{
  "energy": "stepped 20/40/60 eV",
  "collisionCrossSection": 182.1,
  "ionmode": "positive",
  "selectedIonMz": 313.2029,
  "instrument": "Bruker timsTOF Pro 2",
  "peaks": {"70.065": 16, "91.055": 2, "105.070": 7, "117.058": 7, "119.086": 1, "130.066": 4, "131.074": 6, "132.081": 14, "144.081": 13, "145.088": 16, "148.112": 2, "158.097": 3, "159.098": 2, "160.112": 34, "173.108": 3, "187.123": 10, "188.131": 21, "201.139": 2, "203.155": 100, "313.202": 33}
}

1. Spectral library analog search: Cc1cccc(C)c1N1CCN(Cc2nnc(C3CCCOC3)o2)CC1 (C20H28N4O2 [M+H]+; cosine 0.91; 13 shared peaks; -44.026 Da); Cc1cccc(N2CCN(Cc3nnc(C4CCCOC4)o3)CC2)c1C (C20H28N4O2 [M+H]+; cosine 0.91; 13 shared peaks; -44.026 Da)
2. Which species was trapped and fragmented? [M+H]+
3. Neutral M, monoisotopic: 312.1950
4. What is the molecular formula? C18H24N4O
5. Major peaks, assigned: 203.155 C13H19N2+; 188.131 C12H16N2+; 160.112 C11H14N+; 145.088 C10H11N+; 70.065 C4H8N+
6. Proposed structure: c1ccc(C)c(C)c1N1CCN(Cc2noc(C3CC3)n2)CC1
